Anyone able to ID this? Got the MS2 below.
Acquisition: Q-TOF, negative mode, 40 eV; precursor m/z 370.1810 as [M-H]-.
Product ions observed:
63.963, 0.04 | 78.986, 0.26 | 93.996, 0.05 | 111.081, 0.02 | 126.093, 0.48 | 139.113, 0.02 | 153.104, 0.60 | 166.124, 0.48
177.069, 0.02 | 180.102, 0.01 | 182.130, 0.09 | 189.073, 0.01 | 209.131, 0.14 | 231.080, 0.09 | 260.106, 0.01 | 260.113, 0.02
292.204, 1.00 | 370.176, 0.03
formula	C17H29N3O4S
groups	amide; sulfonamide; pyrrolidine
smiles	CS(=O)(=O)N1CCC(CNC(=O)C2CN(C(=O)C3CCCCC3)C2)C1
